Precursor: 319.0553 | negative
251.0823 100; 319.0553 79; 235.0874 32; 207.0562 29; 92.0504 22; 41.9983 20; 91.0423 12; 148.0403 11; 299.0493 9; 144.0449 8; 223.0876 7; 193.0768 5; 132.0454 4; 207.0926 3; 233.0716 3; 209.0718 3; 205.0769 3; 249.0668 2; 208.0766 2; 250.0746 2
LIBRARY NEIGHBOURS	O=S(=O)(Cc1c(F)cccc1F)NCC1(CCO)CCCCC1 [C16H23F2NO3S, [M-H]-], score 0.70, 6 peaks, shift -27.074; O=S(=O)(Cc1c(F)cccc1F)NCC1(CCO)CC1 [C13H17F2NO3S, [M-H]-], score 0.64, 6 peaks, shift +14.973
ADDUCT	[M-H]-
FORMULA	C15H13FN2O3S
FRAGMENTS	299.0493 C15H11N2O3S-, 144.0449 C9H6NO-, 132.0454 C8H6NO-, 92.0504 C6H6N-, 91.0423 C6H5N-, 41.9983 CNO-
NEUTRAL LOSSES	FH (hydrogen fluoride) to 299.0493
DIAGNOSTIC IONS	41.9983 = cyanate
RDBE	10
SMILES	O=C1CCc2cc(S(=O)(=O)Nc3ccccc3)c(F)cc2N1
INSTRUMENT	Orbitrap ID-X, MSn scans merged into one pseudo-MS2
COLLISION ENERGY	NCE 20/40/45/60 merged
